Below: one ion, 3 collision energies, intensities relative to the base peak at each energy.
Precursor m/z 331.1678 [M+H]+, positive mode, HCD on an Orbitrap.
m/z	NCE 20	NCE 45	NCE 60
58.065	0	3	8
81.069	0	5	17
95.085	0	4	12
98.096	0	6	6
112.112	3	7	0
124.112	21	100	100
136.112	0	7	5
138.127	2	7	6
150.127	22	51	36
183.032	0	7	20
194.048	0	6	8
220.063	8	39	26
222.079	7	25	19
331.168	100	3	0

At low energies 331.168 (C18H24ClN4+) dominates the spectrum; 124.112 (C8H14N+) does so at high energies.
Q: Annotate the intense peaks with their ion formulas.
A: 222.079 C11H13ClN3+; 220.063 C11H11ClN3+; 150.127 C10H16N+; 124.112 C8H14N+; 95.085 C7H11+; 81.069 C6H9+
Q: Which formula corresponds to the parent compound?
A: C18H23ClN4
Q: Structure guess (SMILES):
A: Cc1nc(N2CC(N3CC4CCCC4C3)C2)c(C#N)c(C)c1Cl
